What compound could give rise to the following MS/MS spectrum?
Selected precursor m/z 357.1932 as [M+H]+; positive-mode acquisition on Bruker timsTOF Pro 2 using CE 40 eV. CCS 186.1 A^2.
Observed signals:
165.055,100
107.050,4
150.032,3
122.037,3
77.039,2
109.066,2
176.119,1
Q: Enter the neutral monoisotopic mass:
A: 356.1848
Q: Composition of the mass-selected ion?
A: C19H25N4O3+
Q: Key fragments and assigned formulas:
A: 165.055 C9H9O3+; 107.050 C7H7O+
Q: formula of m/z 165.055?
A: C9H9O3+
Q: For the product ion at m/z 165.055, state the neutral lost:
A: C10H16N4
Q: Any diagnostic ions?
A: 77.039 = phenyl
Q: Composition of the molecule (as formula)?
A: C19H24N4O3
Q: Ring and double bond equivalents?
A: 10
Q: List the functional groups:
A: amide, methoxy, benzene ring, piperidine
Q: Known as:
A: 1-(2,5-dimethoxybenzoyl)-3-{5H,6H,7H-pyrrolo[2,1-c][1,2,4]triazol-3-yl}piperidine
Q: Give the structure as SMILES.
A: COc1ccc(OC)c(C(=O)N2CCCC(c3nnc4n3CCC4)C2)c1
